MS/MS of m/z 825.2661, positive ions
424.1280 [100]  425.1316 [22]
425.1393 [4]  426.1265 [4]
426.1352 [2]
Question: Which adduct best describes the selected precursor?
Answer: [2M+Na]+
Question: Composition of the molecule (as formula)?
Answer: C23H19N3O4
Question: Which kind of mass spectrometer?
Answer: Bruker timsTOF Pro 2
Question: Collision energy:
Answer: 20 eV
Question: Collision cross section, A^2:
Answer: 282.7
